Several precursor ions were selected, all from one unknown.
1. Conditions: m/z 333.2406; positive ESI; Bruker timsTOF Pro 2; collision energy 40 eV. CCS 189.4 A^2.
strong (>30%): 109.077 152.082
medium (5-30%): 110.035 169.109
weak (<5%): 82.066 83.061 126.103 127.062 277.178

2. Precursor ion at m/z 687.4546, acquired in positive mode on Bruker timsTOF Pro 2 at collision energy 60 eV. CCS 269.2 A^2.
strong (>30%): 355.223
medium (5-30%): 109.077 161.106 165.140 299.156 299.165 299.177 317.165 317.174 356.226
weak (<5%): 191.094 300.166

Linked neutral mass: 332.2333 from 333.2406 as [M+H]+; 332.2327 from 687.4546 as [2M+Na]+
1. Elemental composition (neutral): C17H28N6O
2. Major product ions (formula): from the [M+H]+ precursor, 169.109 C7H13N4O+, 152.082 C7H10N3O+, 126.103 C6H12N3+, 110.035 C4H4N3O+, 109.077 C6H9N2+
3. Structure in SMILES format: n1c(C)c(C(C)NC(=O)Nc2cnn(CCC)c2)cn1C(C)(C)C
4. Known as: 1-[1-(1-tert-butyl-3-methyl-1H-pyrazol-4-yl)ethyl]-3-(1-propyl-1H-pyrazol-4-yl)urea
